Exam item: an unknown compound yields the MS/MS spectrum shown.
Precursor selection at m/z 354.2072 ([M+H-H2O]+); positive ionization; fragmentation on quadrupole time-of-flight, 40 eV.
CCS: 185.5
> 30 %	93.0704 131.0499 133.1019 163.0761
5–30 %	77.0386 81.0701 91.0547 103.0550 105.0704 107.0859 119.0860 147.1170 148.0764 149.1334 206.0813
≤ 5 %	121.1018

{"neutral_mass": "371.2097", "precursor_ion": "C22H28NO3+", "fragments": "163.0761 C10H11O2+, 133.1019 C10H13+, 131.0499 C9H7O+, 93.0704 C7H9+, 91.0547 C7H7+", "diagnostic_ions": "91.0547 = benzyl/tropylium, 77.0386 = phenyl", "formula": "C22H29NO4", "groups": "ester; amide; alcohol; methoxy; benzene ring", "smiles": "COC(=O)c1ccc(CCNC(=O)CC23CC4CC(CC(O)(C4)C2)C3)cc1"}
